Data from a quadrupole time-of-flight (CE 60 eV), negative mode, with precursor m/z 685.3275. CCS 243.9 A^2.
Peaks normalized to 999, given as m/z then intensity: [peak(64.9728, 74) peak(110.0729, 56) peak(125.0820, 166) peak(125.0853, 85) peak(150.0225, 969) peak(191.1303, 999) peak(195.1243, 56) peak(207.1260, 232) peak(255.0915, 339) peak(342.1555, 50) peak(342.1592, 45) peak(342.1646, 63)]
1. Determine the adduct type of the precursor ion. [2M-H]-
2. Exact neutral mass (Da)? 343.1678
3. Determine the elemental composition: C14H25N5O3S
4. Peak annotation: 191.1303 C10H15N4-; 150.0225 C4H8NO3S-; 125.0820 C5H9N4-
5. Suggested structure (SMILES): S(=O)(=O)(C1CCCN(Cc2n[nH]c(CC)n2)C1)N1CCOCC1
6. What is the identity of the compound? 4-({1-[(5-ethyl-1H-1,2,4-triazol-3-yl)methyl]piperidin-3-yl}sulfonyl)morpholine
